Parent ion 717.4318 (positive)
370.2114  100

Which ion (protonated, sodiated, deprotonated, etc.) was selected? [2M+Na]+
What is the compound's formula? C19H29N3O3
MS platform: Bruker timsTOF Pro 2
Collision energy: 20/40/60 eV combined
CCS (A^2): 274.1
